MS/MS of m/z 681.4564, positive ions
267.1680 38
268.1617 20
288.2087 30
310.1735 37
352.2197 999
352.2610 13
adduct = [2M+Na]+
formula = C17H27N7
smiles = CC(C)n1nnnc1CN(C)CC1CCN(C)C1c1cccnc1
instrument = Bruker timsTOF Pro 2
collision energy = 40 eV
ccs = 267.3
